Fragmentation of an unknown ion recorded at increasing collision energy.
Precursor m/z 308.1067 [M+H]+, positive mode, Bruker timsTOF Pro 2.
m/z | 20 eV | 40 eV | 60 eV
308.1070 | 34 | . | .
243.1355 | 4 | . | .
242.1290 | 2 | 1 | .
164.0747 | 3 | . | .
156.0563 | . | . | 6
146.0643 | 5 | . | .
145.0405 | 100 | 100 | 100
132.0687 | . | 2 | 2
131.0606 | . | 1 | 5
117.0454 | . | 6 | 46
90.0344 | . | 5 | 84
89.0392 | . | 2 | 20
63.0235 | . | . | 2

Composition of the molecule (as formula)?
C14H17N3O3S
Can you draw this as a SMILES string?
CC1(C)CN(C(=O)c2n[nH]c3ccccc23)CCS1(=O)=O
Give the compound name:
4-(1H-indazole-3-carbonyl)-2,2-dimethyl-1lambda6-thiomorpholine-1,1-dione
